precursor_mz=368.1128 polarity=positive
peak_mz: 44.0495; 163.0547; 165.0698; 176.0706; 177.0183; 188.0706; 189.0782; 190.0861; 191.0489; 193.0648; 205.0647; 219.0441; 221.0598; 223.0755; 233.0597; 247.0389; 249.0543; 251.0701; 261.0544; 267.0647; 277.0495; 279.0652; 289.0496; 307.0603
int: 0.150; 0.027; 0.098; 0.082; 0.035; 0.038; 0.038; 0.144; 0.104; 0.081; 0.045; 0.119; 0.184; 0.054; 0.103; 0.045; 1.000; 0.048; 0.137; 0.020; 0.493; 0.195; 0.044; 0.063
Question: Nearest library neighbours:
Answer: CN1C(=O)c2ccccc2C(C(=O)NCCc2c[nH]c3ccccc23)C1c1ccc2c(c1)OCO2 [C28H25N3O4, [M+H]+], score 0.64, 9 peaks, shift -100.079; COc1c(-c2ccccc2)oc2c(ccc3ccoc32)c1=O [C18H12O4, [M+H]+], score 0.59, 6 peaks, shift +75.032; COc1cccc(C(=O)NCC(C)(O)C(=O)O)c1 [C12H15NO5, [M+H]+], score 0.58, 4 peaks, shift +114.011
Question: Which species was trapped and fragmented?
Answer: [M+H]+
Question: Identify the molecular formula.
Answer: C20H17NO6
Question: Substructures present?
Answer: lactone, tertiary amine, benzene ring
Question: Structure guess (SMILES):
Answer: O1COc2cc3c(cc21)CCN(C)C3C1OC(=O)c2c1ccc1c2OCO1
Question: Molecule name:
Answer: bicuculline
Question: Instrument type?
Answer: Orbitrap ID-X
Question: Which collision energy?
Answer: 60% (normalized)
